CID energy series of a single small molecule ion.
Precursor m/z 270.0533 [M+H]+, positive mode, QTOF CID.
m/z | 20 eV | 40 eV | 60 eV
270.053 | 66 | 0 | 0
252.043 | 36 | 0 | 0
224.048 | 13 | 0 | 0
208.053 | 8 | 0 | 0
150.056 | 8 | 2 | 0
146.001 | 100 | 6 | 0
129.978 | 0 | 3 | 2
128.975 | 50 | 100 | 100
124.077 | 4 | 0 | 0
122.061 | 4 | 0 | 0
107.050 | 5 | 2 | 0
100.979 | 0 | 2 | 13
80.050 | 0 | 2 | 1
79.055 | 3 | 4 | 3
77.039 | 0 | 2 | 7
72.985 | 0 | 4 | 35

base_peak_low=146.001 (C5H5ClNO2+); base_peak_high=128.975 (C5H2ClO2+)
fragments	252.043 C12H11ClNO3+; 224.048 C11H11ClNO2+; 146.001 C5H5ClNO2+; 128.975 C5H2ClO2+; 100.979 C4H2ClO+; 72.985 C3H2Cl+
formula	C12H12ClNO4
smiles	O=C(O)C1CC2CCC1N2C(=O)c1ccc(Cl)o1
